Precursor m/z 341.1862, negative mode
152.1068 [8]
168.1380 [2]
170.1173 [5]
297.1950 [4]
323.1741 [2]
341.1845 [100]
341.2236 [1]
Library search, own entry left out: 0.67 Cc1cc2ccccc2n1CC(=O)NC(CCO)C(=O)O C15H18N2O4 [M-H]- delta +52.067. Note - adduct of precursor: [M-H]-. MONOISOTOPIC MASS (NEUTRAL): 342.1943. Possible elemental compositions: C12H30N4O5S (-0.6 ppm), C18H28F2N2S (-1.9 ppm), C20H26N2O3 (-2.5 ppm), C20H29ClF2 (+2.6 ppm), C13H31FN4OS2 (+3.3 ppm); 19 CHNOPSFCl formulas within 5 ppm. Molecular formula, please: C20H26N2O3. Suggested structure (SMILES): O=C(O)CC1(CNC(=O)CCc2c[nH]c3ccccc23)CCCCC1. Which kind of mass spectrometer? Orbitrap ID-X. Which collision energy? NCE 20%.
